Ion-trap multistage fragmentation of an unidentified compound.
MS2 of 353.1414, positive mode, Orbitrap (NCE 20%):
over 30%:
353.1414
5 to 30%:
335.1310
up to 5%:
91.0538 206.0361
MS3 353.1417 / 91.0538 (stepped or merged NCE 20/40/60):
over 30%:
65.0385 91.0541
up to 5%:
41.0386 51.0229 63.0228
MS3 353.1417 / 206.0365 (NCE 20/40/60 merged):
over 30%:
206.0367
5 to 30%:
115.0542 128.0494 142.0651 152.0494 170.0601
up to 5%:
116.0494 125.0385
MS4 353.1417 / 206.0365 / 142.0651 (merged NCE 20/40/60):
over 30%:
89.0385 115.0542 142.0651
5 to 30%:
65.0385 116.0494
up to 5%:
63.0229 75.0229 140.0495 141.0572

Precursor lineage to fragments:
C21H22ClN2O+, minus C14H15ClN2O gives C7H7+
C21H22ClN2O+, minus C10H13N gives C11H9ClNO+, minus CHClO gives C10H8N+
1. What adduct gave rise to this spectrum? [M+H]+
2. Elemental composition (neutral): C21H21ClN2O
3. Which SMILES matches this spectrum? OC1(c2cc3ccccc3nc2Cl)CCN(Cc2ccccc2)CC1
